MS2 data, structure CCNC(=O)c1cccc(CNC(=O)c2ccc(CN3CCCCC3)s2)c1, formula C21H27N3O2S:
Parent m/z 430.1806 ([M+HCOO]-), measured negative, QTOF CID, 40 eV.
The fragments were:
above 30% of base peak	180.085, 203.083
5-30%	175.086
